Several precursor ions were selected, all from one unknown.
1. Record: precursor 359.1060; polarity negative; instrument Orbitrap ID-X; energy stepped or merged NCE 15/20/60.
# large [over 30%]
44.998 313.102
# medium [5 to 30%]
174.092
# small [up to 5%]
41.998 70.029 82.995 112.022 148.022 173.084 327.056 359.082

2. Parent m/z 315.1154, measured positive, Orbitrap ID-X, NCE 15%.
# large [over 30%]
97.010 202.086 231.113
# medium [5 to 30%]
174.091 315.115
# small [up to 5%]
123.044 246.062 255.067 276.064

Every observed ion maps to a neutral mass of 314.1078 from 359.1060 as [M+HCOO]-; 314.1081 from 315.1154 as [M+H]+.
{"formula": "C17H18N2O2S", "fragments": "from the [M+H]+ precursor, 231.113 C13H15N2O2+, 202.086 C12H12NO2+, 174.091 C11H12NO+, 97.010 C5H5S+", "smiles": "O=C(Cc1ccc(NC(=O)C2CC2)cc1)NCc1cccs1"}
